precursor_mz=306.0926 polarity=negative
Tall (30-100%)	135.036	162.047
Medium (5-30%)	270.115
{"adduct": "[M+Cl]-", "formula": "C14H14FN5", "rdbe": "10", "smiles": "n1cnc(NCc2cnn(C)c2C)c2cc(F)ccc12", "instrument": "Orbitrap ID-X, MSn scans merged into one pseudo-MS2", "collision_energy": "merged NCE 15/20/40/60"}
